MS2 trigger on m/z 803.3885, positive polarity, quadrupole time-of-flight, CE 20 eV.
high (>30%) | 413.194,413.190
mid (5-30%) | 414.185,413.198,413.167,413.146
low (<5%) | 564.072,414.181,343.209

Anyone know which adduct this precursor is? [2M+Na]+
Candidate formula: C18H26N6O4
